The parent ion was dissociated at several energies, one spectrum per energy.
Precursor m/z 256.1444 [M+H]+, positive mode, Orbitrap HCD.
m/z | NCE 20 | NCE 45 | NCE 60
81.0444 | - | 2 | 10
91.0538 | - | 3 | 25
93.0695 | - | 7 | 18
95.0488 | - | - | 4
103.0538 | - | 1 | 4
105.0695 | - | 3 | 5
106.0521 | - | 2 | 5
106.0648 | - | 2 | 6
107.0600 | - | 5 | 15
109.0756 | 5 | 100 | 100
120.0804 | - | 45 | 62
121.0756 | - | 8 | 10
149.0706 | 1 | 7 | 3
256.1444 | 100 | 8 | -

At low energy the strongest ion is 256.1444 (C15H18N3O+), but at high energy 109.0756 (C6H9N2+) outgrows it.
What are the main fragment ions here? 121.0756 C7H9N2+; 120.0804 C8H10N+; 109.0756 C6H9N2+; 107.0600 C6H7N2+; 93.0695 C7H9+; 91.0538 C7H7+; 81.0444 C4H5N2+. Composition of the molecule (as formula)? C15H17N3O. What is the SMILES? C(=O)(Cn1ccnc1C1CC1)Nc1ccccc1C.
